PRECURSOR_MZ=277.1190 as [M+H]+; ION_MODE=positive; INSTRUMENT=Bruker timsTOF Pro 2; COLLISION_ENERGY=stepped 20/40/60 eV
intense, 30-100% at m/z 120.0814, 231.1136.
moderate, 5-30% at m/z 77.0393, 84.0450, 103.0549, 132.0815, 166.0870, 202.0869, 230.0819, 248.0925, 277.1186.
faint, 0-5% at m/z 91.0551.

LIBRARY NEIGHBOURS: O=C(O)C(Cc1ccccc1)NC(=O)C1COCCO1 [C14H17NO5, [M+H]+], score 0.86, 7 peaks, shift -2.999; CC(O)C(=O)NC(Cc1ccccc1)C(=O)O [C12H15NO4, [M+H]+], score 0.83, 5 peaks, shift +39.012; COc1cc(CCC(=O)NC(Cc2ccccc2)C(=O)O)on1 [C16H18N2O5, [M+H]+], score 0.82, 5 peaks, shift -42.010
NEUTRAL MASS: 276.1110
FORMULA: C14H16N2O4
PRECURSOR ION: C14H17N2O4+
NEUTRAL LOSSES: CH2O2 (formic acid (or H2O + CO)) to 231.1136, C2H5NO2 (glycine) to 202.0869
RDBE: 8
GROUPS: carboxylic acid; amide; lactam; benzene ring
SMILES: O=C1CC(C(=O)NC(Cc2ccccc2)C(=O)O)CN1
NAME: (2R)-2-[(5-oxopyrrolidin-3-yl)formamido]-3-phenylpropanoic acid
